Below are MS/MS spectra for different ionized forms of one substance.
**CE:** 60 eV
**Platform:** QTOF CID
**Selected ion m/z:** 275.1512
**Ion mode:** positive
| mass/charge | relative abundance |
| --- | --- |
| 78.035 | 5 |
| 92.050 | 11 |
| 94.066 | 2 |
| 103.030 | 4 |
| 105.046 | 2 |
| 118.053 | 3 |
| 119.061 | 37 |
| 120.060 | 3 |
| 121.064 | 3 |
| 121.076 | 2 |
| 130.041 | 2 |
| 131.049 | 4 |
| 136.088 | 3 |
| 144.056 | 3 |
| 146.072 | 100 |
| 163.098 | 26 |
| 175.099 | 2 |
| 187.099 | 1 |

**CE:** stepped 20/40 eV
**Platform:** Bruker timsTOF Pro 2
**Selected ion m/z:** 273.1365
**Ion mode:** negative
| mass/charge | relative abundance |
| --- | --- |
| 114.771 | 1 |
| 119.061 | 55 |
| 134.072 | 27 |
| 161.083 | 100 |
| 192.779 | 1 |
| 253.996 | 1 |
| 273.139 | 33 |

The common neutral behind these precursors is 274.1439 from 275.1512 as [M+H]+, 274.1438 from 273.1365 as [M-H]-.
Q: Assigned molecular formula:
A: C14H18N4O2
Q: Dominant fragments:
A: from the [M-H]- precursor, 161.083 C8H9N4-; 134.072 C7H8N3-
Q: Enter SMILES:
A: Cc1[nH]c2ncnc(NC(=O)C3CCCOC3)c2c1C
